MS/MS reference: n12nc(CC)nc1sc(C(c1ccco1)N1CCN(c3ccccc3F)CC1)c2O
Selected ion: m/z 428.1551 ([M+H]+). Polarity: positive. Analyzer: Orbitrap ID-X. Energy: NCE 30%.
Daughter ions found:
[165.0116,4] [C7H5N2OS+] / [181.1134,41] [C10H14FN2+] / [220.0540,10] [C10H10N3OS+] / [248.0486,100] [C11H10N3O2S+]
